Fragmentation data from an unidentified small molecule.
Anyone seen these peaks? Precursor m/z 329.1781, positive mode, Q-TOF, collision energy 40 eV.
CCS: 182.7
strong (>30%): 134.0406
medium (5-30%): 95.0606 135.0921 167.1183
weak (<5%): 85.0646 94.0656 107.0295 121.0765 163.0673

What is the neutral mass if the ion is [M+H]+? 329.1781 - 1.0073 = 328.1708 Da.
Accurate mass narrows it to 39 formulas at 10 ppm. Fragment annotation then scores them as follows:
C15H22F2N4O2 -0.8 ppm, 98%
C16H26FN2O2P -2.3 ppm, 98%
C18H21FN4O +2.7 ppm, 98%
C15H25FN4OS -7.6 ppm, 98%
The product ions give C18H21FN4O and C15H22F2N4O2 the same support; formula: C18H21FN4O (+2.7 ppm, RDBE 10).
Main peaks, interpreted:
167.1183 C9H15N2O+, loss of C9H7FN2
163.0673 C9H8FN2+, loss of C9H14N2O
135.0921 C8H11N2+, loss of C10H11FN2O
134.0406 C8H5FN+, loss of C10H17N3O
121.0765 C7H9N2+, loss of C11H13FN2O
107.0295 C7H4F+, loss of C11H18N4O
95.0606 C5H7N2+, loss of C13H15FN2O
Substructures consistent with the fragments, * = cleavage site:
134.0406 *Cc1ccc(F)c(C#N)c1
107.0295 *Cc1ccc(F)c(*)c1
95.0606 *C(*)c1cnn(C)c1
Correct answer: Cn1cc(C2CN(Cc3ccc(F)c(C#N)c3)CC2COC)cn1 with formula C18H21FN4O
Be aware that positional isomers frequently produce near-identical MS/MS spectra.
